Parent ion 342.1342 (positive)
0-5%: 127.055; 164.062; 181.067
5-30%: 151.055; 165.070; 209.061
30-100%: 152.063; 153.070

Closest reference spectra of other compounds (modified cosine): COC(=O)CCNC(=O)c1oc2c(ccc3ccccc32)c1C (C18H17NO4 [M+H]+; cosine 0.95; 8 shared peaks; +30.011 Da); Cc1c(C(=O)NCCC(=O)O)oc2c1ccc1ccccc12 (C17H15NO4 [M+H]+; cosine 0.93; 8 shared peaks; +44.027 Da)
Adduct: [M+H]+
Formula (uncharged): C19H19NO5
Interpreted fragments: 209.061 C14H9O2+; 165.070 C13H9+; 153.070 C12H9+; 152.063 C12H8+; 151.055 C12H7+
Product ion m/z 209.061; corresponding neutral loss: C5H11NO3
What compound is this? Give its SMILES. Cc1c(C(=O)N2CC(O)C(O)C(O)C2)oc2c1ccc1ccccc12
Record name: (3R,4s,5S)-1-{3-methylnaphtho[1,2-b]furan-2-carbonyl}piperidine-3,4,5-triol
Instrument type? Bruker timsTOF Pro 2
Which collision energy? 60 eV
Collision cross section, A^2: 179.1
